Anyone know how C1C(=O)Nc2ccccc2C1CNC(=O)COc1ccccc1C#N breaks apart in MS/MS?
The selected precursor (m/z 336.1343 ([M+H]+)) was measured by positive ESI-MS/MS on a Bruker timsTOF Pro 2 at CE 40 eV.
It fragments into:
91.0546,5% <C7H7+>; 104.0495,7% <C7H6N+>; 115.0543,17% <C9H7+>; 117.0575,7% <C8H7N+>; 118.0655,100% <C8H8N+>; 130.0657,6% <C9H8N+>; 132.0447,23% <C8H6NO+>; 132.0812,57% <C9H10N+>; 142.0658,32% <C10H8N+>; 143.0497,9% <C10H7O+>; 146.0602,28% <C9H8NO+>; 158.0606,6% <C10H8NO+>; 160.0398,7% <C9H6NO2+>; 160.0762,81% <C10H10NO+>; 173.0710,7% <C10H9N2O+>; 185.0710,8% <C11H9N2O+>; 197.0717,6% <C12H9N2O+>; 225.0661,7% <C13H9N2O2+>; 289.0970,5% <C18H13N2O2+>; 318.1251,8% <C19H16N3O2+>
Ion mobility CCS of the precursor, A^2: 174.0
